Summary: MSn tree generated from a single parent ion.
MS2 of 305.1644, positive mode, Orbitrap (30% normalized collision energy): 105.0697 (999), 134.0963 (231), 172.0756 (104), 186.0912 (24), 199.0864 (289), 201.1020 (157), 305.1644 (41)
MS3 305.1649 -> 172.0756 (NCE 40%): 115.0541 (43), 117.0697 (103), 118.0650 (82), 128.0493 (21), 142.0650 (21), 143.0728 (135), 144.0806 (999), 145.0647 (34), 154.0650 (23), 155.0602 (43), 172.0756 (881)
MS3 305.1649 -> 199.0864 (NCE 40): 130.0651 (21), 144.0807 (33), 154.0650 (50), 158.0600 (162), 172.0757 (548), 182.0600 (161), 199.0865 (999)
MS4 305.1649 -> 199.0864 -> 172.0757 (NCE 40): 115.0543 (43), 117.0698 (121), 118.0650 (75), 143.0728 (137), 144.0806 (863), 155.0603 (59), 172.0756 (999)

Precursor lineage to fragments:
C20H21N2O+ -(C9H11N)-> C11H10NO+
C20H21N2O+ -(C8H10)-> C12H11N2O+ -(CHN)-> C11H10NO+
How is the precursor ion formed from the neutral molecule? [M+H]+. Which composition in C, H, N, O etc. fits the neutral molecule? C20H20N2O. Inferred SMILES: Cc1ccc(CN2CCc3[nH]c4ccccc4c(=O)c3C2)cc1.
